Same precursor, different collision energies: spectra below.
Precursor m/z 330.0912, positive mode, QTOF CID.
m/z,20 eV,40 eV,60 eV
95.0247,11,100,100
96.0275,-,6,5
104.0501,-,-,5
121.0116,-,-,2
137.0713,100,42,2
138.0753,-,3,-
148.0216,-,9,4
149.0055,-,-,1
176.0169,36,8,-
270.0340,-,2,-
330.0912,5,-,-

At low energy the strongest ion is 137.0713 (C7H9N2O+), but at high energy 95.0247 (C4H3N2O+) outgrows it.
1. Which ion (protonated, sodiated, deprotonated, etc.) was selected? [M+H]+
2. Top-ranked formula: C16H15N3O3S
3. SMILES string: CC(C)n1ccc(C(=O)Nc2ccc3sc(C(=O)O)cc3c2)n1
